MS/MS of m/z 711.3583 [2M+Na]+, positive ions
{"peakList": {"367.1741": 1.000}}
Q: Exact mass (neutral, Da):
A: 344.1848
Q: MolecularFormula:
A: C18H24N4O3
Q: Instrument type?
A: Bruker timsTOF Pro 2
Q: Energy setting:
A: 40 eV
Q: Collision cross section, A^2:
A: 274.8
